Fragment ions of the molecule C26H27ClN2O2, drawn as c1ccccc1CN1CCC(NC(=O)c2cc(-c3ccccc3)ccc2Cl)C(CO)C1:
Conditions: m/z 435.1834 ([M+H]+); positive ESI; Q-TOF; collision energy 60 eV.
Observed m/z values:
m_z <- c(65.038, 91.054, 152.062, 215.026)
int <- c(2, 100, 13, 14)
CCS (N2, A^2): 209.3
